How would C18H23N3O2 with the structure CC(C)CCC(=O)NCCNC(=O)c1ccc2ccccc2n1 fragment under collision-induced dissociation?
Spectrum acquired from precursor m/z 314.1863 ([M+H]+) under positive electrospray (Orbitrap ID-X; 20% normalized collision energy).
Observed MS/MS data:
Large (>30%): 198.1024 [C12H12N3+] 216.1132 [C12H14N3O+] 314.1862 [C18H24N3O2+]. Medium (5-30%): 142.1225 [C8H16NO+] 199.0865 [C12H11N2O+] 296.1756 [C18H22N3O+]. Small (<5%): 173.0710 [C10H9N2O+].
